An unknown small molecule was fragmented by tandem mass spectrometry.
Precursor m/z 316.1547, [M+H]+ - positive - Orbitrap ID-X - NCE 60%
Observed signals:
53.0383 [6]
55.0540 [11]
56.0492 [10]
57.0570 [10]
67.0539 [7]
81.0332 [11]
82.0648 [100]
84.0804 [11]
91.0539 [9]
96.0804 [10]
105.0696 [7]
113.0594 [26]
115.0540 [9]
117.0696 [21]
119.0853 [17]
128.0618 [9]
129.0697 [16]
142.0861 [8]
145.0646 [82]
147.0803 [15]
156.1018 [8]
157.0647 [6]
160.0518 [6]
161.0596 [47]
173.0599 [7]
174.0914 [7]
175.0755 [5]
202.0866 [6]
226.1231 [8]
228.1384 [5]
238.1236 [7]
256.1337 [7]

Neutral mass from [M+H]+: 316.1547 - 1.0073 = 315.1474 Da.
The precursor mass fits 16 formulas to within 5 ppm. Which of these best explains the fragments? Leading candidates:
C11H21N7O2S -1.0 ppm, 95%
C18H21NO4 +1.2 ppm, 100%
C8H19F2N7O4 +2.4 ppm, 92%
C12H22N5O3P +4.4 ppm, 96%
Selected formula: C18H21NO4 (error +1.2 ppm, RDBE 9).
Top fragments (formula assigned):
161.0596 C10H9O2+, loss of C8H13NO2
145.0646 C10H9O+, loss of C8H13NO3
117.0696 C9H9+, loss of C9H13NO4
113.0594 C6H9O2+, loss of C12H13NO2
82.0648 C5H8N+, loss of C13H14O4
Matched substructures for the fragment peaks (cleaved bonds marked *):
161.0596 *c1cc(=O)oc2cc(C)ccc12
82.0648 *C1CCN(*)CC1
The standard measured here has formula C18H21NO4 and structure COC(=O)C1CCN(Cc2cc(=O)oc3cc(C)ccc23)CC1.
